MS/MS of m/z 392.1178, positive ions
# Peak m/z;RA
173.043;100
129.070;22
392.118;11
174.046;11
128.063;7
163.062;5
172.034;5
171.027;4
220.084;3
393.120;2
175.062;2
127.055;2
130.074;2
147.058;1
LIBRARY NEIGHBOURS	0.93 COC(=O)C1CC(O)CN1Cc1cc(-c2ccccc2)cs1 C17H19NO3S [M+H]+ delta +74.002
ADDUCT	[M+H]+
FORMULA	C20H17N5O2S
FRAGMENTS	173.043 C11H9S+, 172.034 C11H8S+, 163.062 C7H7N4O+
SMILES	O=C(COc1ccc(-n2cnnn2)cc1)NC(c1ccccc1)c1cccs1
INSTRUMENT	Bruker timsTOF Pro 2
COLLISION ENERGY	20/40/60 eV combined
CCS	199.7
